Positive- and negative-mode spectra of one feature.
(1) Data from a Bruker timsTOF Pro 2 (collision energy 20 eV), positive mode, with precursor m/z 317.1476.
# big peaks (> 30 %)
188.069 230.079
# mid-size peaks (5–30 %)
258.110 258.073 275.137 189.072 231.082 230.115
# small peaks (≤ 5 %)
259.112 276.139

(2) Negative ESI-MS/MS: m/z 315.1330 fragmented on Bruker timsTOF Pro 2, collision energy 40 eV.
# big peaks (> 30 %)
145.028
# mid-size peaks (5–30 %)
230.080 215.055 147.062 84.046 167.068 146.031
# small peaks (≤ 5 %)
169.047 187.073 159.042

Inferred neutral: 316.1403 from 317.1476 as [M+H]+; 316.1403 from 315.1330 as [M-H]-
{"formula": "C15H19F3N2O2", "fragments": "from the [M+H]+ precursor, 275.137 C13H18F3N2O+; 258.110 C13H15F3NO+; 258.073 C12H11F3NO2+; 230.079 C11H11F3NO+; 188.069 C9H9F3N+", "smiles": "CCCNC(=O)C(C)(NC(C)=O)c1cccc(C(F)(F)F)c1"}
